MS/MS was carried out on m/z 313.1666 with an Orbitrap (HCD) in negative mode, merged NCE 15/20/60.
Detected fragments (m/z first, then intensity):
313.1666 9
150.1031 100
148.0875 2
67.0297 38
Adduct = [M-H]-
Candidate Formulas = C17H22N4O2 (-1.3 ppm), C12H23ClN8 (+1.5 ppm), C10H22N10S (-3.5 ppm), C14H28F2O3S (+3.7 ppm), C12H25F3N4S (-4.2 ppm); 16 CHNOPSFCl formulas within 5 ppm
Formula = C17H22N4O2
Smiles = COCc1cccc(NC(=O)N2CCCCC2c2ccn[nH]2)c1
